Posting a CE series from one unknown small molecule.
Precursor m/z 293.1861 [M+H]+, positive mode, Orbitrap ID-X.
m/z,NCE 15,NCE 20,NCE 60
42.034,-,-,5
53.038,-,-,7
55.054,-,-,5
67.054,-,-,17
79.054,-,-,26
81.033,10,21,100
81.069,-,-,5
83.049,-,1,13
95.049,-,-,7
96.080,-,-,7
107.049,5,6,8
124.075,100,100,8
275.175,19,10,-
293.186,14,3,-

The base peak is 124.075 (C7H10NO+) when the collision energy is low and 81.033 (C5H5O+) when it is high.
{"fragments": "275.175 C16H23N2O2+, 124.075 C7H10NO+, 83.049 C5H7O+, 81.033 C5H5O+, 79.054 C6H7+, 67.054 C5H7+", "formula": "C16H24N2O3", "smiles": "O=C(NCCC1CCCCC1O)NC1CC1c1ccco1", "name": "3-[(1RS&,2RS&)-2-(furan-2-yl)cyclopropyl]-1-{2-[(1RS,2RS)-2-hydroxycyclohexyl]ethyl}urea"}
